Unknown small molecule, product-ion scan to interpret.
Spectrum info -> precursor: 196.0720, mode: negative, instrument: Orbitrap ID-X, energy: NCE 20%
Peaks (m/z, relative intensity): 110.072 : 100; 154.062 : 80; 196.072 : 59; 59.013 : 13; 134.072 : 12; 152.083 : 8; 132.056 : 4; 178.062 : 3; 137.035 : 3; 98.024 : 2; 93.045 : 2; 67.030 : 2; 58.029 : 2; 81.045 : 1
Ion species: [M-H]-
Fragment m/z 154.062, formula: C6H8N3O2-
Losses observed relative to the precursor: C2H2O (ketene) to 154.062
Based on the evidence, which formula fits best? C8H11N3O3
What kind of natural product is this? Amino acids and Peptides / Small peptides
Functional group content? carboxylic acid, amide, imidazole
Which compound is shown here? N-Acetyl-L-histidine
Which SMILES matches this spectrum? CC(=O)NC(Cc1cnc[nH]1)C(=O)O
In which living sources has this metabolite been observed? Caenorhabditis elegans
